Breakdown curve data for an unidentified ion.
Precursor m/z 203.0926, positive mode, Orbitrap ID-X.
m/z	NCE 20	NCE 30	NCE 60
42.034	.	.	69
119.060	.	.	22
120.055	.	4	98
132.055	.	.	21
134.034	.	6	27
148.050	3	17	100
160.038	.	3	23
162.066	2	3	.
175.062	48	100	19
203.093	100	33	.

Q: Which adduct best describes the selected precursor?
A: [M+H-H2O]+
Q: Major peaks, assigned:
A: 175.062 C8H7N4O+, 160.038 C7H4N4O+, 132.055 C7H6N3+
Q: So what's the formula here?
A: C10H12N4O2
Q: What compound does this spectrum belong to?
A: 1-ethyl-3-(1-methyl-1H-pyrazol-4-yl)-1H-pyrazole-4-carboxylic acid
Q: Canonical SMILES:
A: CCn1cc(C(=O)O)c(-c2cnn(C)c2)n1
